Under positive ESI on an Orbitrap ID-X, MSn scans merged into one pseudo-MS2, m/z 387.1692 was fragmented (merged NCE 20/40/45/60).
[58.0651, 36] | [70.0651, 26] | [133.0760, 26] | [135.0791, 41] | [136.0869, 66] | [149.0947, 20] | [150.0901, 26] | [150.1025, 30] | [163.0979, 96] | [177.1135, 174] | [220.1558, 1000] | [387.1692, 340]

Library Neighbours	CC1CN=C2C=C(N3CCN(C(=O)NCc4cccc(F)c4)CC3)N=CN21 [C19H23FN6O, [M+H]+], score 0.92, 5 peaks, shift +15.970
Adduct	[M+H]+
Neutral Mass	386.1622
Candidate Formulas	C19H23ClN6O (-0.7 ppm), C12H22F4N8S (-1.3 ppm), C18H33Cl2FOS (+1.6 ppm), C17H27F4O3P (-3.8 ppm), C21H32Cl2S (+4.5 ppm); 53 CHNOPSFCl formulas within 5 ppm
Formula	C19H23ClN6O
Precursor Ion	C19H24ClN6O+
Rdbe	11
Smiles	Cc1cc(Cl)ccc1NC(=O)N1CCN(C2=CC3=NC(C)CN3C=N2)CC1
Name	N-(4-CHLORO-2-METHYLPHENYL)-4-{2-METHYL-2H,3H-IMIDAZO[1,2-C]PYRIMIDIN-7-YL}PIPERAZINE-1-CARBOXAMIDE
